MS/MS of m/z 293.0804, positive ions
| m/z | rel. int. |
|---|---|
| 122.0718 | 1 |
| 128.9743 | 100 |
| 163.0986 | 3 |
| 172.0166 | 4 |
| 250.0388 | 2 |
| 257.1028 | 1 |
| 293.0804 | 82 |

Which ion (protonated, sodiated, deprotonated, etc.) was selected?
[M+H]+
Possible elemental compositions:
C13H13ClN4O2 (+1.4 ppm), C10H14ClFN4O3 (-2.5 ppm), C11H9F5N4 (-5.5 ppm); 58 CHNOPSFCl formulas within 10 ppm
Neutral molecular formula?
C13H13ClN4O2
For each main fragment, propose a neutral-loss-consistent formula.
172.0166 C7H7ClNO2+, 163.0986 C8H11N4+, 128.9743 C5H2ClO2+
What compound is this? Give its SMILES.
O=C(c1ccoc1Cl)N1CCN(c2cnccn2)CC1
Which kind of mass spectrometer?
Bruker timsTOF Pro 2
Collision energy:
20 eV
CCS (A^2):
162.2
